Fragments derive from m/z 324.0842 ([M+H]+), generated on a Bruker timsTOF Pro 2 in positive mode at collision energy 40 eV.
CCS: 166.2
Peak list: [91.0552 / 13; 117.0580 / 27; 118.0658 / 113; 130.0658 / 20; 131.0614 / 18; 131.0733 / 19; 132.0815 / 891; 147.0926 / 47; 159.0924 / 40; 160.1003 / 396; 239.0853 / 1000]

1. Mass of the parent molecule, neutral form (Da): 323.0762
2. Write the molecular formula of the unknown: C14H17N3O2S2
3. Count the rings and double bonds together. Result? 8
4. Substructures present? tertiary amine; aniline nitrogen; sulfonamide; benzene ring; thiazole
5. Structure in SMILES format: c12ccccc1CN(Cc1nccs1)CCN2S(C)(=O)=O
